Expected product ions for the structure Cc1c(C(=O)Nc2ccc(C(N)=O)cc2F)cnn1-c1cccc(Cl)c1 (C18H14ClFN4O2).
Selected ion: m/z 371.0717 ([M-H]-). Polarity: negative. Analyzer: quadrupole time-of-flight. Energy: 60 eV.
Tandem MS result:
m/z 90.0353, Int. 9
m/z 110.0414, Int. 100
m/z 115.0298, Int. 4
m/z 126.0117, Int. 12
m/z 135.0365, Int. 40
m/z 153.0471, Int. 32
m/z 157.0415, Int. 3
m/z 161.0350, Int. 2
m/z 182.0356, Int. 4
m/z 200.0466, Int. 3
m/z 241.0695, Int. 3
